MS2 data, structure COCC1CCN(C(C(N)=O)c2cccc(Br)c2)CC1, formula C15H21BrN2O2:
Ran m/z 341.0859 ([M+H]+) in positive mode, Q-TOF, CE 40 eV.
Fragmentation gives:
96.081 27 C6H10N+
98.097 88 C6H12N+
130.123 54 C7H16NO+
133.053 202 C8H7NO+
168.965 225 C7H6Br+
183.976 104 C7H7BrN+
264.039 79 C13H15BrN+
296.065 999 C14H19BrNO+
Collision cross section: 170.7
